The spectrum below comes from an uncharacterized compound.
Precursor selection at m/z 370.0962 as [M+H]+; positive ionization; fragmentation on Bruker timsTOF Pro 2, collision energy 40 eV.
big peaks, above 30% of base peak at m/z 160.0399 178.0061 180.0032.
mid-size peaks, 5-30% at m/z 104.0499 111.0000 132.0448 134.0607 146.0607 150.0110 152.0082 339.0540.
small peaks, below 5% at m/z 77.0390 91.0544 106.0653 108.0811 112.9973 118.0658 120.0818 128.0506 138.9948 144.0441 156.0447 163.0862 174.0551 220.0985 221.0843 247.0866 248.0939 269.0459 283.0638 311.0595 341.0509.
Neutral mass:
369.0880
Which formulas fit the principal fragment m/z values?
178.0061 C9H5ClNO+; 160.0399 C9H6NO2+; 150.0110 C8H5ClN+
Seeing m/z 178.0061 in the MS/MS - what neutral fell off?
C10H12N2O2
Give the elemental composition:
C19H16ClN3O3
Degree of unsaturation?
13
What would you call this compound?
3-(3-chlorophenyl)-N-[2-methyl-3-(methylcarbamoyl)phenyl]-1,2-oxazole-5-carboxamide
Give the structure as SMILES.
c1cc(NC(=O)c2cc(-c3cccc(Cl)c3)no2)c(C)c(C(=O)NC)c1
